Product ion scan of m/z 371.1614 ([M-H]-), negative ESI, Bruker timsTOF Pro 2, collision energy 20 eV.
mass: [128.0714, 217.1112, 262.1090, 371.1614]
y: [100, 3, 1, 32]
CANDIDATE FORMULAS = C19H30FO2PS (-0.4 ppm), C20H24N2O5 (+0.4 ppm), C15H30FO7P (-7.1 ppm); 83 CHNOPSFCl formulas within 10 ppm
FORMULA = C20H24N2O5
SMILES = Cc1noc(C)c1COc1ccc(CC(=O)N2CCCCC2C(=O)O)cc1
